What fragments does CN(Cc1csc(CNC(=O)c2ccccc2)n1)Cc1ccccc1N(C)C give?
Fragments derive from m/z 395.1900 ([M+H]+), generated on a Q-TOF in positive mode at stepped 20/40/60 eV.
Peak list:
+++ above 30% of base peak at m/z 134.097.
++ 5-30% at m/z 118.066, 119.073, 91.055.
+ below 5% at m/z 395.191.
